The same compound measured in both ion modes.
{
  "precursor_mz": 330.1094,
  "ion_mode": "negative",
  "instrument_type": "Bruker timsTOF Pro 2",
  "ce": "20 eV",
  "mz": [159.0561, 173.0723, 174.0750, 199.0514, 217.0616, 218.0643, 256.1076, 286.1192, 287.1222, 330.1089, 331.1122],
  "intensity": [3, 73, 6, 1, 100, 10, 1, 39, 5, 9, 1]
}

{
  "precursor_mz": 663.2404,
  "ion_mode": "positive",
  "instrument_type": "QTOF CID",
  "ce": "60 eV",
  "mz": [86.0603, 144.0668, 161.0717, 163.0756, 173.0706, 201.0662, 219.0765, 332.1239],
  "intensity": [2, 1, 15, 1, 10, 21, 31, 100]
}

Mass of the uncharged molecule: 331.1167 from 330.1094 as [M-H]-, 331.1166 from 663.2404 as [2M+H]+.
Composition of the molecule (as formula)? C16H17N3O5
Key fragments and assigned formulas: from the [M-H]- precursor, 286.1192 C15H16N3O3-, 173.0723 C10H9N2O-, 159.0561 C9H7N2O-
Write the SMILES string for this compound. Cc1cccc2c(=O)n(CC(=O)N3CCOCC3C(=O)O)cnc12
